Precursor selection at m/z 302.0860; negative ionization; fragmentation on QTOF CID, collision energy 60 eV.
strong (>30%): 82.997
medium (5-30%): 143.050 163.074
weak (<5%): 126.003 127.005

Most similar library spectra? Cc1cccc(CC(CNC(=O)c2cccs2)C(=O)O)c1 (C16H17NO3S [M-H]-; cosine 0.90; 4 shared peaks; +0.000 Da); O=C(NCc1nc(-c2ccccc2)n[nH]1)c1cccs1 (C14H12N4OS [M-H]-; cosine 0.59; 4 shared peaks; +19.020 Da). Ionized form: [M-H]-. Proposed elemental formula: C16H17NO3S. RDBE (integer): 9. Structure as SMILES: Cc1ccccc1CC(CNC(=O)c1ccsc1)C(=O)O.
